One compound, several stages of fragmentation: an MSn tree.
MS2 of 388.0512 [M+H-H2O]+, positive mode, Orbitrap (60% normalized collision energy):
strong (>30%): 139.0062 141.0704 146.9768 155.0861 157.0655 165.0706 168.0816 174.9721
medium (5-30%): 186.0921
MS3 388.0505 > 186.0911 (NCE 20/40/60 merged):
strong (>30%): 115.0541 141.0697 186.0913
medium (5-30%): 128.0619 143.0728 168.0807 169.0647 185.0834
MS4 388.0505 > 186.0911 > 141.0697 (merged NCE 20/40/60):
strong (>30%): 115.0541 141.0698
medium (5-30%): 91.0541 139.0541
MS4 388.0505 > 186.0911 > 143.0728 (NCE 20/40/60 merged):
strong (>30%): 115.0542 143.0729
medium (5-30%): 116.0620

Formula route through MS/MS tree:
C20H16Cl2NO3+ -(C8H4Cl2O2)-> C12H12NO+ -(CH3NO)-> C11H9+
C20H16Cl2NO3+ -(C8H4Cl2O2)-> C12H12NO+ -(C2H3O)-> C10H9N+
Q: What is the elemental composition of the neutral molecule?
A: C20H17Cl2NO4
Q: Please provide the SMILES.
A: O=C(COc1ccc(Cl)cc1Cl)NCC(O)c1ccc(-c2ccco2)cc1
